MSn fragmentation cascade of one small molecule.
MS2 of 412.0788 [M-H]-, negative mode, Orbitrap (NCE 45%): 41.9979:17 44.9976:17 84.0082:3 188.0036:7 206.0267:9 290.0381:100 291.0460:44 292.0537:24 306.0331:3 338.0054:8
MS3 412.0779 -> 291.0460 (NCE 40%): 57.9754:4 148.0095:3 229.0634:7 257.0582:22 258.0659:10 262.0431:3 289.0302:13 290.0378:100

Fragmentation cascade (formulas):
C20H18N3O3S2- -(C4H9O2S)-> C16H9N3OS-
{"formula": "C20H19N3O3S2", "smiles": "c1cc(Nc2ccnc3cc(O)c(S(=O)(=O)C(C)(C)C)cc23)cc2ncsc12"}
